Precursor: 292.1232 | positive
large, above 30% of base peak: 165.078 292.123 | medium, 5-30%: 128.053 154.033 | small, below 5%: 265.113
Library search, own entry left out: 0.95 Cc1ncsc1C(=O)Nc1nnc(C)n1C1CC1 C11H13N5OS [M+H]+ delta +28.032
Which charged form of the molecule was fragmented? [M+H]+
If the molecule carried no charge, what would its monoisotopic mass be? 291.1154
Formula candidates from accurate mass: C13H17N5OS (+1.9 ppm), C11H22N3O2PS (-3.8 ppm), C10H15F2N5O3 (+5.6 ppm), C7H20Cl2FN7 (+6.2 ppm), C9H17N5O6 (-6.7 ppm); 26 CHNOPSFCl formulas within 10 ppm
Write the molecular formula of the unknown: C13H17N5OS
Give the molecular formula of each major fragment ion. 165.078 C7H9N4O+; 154.033 C7H8NOS+; 128.053 C6H10NS+
Which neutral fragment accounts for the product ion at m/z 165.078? C6H9NS
Structure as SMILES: CC(C)c1ncsc1C(=O)Nc1nnc2n1CCCC2
Instrument: Bruker timsTOF Pro 2
Energy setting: 20 eV
Collision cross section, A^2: 169.3
